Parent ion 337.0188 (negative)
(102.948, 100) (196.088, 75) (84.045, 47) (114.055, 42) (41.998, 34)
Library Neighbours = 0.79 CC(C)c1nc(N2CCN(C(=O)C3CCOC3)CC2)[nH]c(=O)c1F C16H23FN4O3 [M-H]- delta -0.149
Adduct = [M+Cl]-
Candidate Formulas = C12H15ClN2O3S (+0.7 ppm), C11H7FN8S (-1.5 ppm), C13H10F4N2S (-2.3 ppm), C7H10ClF3N6O2 (-3.9 ppm), C9H13ClF2N2O5 (+4.3 ppm); 34 CHNOPSFCl formulas within 5 ppm
Formula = C12H15ClN2O3S
Fragments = 41.998 CNO-
Diagnostic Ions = 41.998 = cyanate
Groups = amide, aniline nitrogen, sulfonamide, benzene ring, aryl chloride
Smiles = CCC(=O)Nc1ccc(Cl)c(N2CCCS2(=O)=O)c1
Instrument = Orbitrap ID-X
Collision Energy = 60% (normalized)
